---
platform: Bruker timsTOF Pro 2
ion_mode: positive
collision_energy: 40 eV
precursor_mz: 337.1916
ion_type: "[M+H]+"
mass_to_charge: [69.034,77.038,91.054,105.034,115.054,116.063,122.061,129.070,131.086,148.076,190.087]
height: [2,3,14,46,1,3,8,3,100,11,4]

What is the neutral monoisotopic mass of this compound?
336.1838
Write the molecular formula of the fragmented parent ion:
C21H25N2O2+
Which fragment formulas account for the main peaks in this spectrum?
190.087 C11H12NO2+; 148.076 C9H10NO+; 131.086 C10H11+; 129.070 C10H9+; 122.061 C7H8NO+; 105.034 C7H5O+; 91.054 C7H7+; 77.038 C6H5+
Fragment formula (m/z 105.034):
C7H5O+
Fragment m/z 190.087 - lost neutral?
C10H13N
What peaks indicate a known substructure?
105.034 = benzoyl, 91.054 = benzyl/tropylium, 77.038 = phenyl
Identify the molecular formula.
C21H24N2O2
RDB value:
11
What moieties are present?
amide; benzene ring
Tentative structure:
CC(CC(=O)NC1CCCc2ccccc21)NC(=O)c1ccccc1
